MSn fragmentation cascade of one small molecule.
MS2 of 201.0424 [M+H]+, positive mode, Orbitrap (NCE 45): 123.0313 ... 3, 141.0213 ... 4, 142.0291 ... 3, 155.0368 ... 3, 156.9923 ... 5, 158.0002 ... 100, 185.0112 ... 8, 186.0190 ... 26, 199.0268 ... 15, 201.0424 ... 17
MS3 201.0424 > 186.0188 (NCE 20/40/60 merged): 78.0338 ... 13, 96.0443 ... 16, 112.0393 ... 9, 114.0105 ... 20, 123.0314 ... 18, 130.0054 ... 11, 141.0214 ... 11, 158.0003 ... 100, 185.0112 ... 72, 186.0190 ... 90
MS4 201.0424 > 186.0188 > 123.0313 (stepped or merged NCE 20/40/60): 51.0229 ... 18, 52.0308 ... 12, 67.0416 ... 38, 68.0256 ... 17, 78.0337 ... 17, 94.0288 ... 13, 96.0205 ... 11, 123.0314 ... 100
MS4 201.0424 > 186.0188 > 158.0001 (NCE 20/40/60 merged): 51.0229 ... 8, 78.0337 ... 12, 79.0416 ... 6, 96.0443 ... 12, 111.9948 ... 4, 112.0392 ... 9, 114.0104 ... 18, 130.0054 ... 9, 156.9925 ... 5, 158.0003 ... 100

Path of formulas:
C8H10ClN2O2+ -(CH3)-> C7H7ClN2O2+ -(CH2ClN)-> C6H5NO2+
C8H10ClN2O2+ -(CH3)-> C7H7ClN2O2+ -(CH2N)-> C6H5ClNO2+
Formula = C8H9ClN2O2
Smiles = c1c(C(=O)O)cnc(N(C)C)c1Cl
Name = 5-chloro-6-(dimethylamino)pyridine-3-carboxylic acid
